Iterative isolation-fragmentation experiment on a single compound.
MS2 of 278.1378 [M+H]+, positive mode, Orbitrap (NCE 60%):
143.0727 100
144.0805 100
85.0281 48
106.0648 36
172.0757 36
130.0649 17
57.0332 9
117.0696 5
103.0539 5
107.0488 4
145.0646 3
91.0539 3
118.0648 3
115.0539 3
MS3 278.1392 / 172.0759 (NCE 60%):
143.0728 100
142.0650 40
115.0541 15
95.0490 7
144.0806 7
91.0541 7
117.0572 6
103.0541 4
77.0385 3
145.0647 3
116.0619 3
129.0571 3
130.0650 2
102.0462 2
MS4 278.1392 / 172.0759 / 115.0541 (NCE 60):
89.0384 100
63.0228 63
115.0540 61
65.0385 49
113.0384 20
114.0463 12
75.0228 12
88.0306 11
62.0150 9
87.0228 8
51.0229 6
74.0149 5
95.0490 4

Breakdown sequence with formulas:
C15H20NO4+, minus C4H10O3 gives C11H10NO+, minus C2H3NO gives C9H7+
Formula	C15H19NO4
Smiles	CCOC1CC1C(=O)Nc1ccc(CCC(=O)O)cc1
